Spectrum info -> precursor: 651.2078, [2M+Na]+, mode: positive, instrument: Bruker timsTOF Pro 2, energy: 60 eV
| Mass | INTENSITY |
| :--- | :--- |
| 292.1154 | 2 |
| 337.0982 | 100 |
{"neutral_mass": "314.1089", "formula": "C17H18N2O2S", "precursor_ion": "C34H36N4NaO4S2+"}
